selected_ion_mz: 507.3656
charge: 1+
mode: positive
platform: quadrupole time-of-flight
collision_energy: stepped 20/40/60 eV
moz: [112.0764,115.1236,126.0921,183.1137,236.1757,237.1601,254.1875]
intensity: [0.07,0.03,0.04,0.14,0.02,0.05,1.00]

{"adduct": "[2M+H]+", "neutral_mass": "253.1790", "formula": "C13H23N3O2", "precursor_ion": "C26H47N6O4+", "fragments": "254.1875 C13H24N3O2+, 237.1601 C13H21N2O2+, 183.1137 C9H15N2O2+, 126.0921 C7H12NO+, 112.0764 C6H10NO+", "smiles": "CC1CC(=O)NC(C(=O)N2CCNC(C)(C)C2)C1", "name": "(4S,6S)-6-(3,3-dimethylpiperazine-1-carbonyl)-4-methylpiperidin-2-one"}
